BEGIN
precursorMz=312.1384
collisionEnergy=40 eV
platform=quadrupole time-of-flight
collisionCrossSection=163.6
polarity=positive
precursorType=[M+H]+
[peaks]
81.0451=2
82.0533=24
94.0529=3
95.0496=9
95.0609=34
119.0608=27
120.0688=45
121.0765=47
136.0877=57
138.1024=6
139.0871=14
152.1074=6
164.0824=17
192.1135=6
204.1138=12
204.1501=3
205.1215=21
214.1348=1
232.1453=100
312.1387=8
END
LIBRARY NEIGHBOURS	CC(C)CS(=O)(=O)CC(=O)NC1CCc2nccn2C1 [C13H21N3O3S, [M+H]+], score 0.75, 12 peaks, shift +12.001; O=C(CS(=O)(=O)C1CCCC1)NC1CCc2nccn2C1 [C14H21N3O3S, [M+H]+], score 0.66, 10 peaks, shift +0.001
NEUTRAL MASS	311.1304
CANDIDATE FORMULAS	C14H21N3O3S (+2.4 ppm), C11H19F6NO2 (-2.8 ppm), C19H18FNO2 (-3.3 ppm), C10H20F2N5O2P (-3.7 ppm); 33 CHNOPSFCl formulas within 10 ppm
FORMULA	C14H21N3O3S
FRAGMENTS	232.1453 C13H18N3O+, 164.0824 C8H10N3O+, 136.0877 C7H10N3+, 121.0765 C7H9N2+, 120.0688 C7H8N2+, 119.0608 C7H7N2+, 95.0609 C5H7N2+, 82.0533 C4H6N2+
SMILES	CS(=O)(=O)C1(C(=O)NC2CCc3nccn3C2)CCCC1
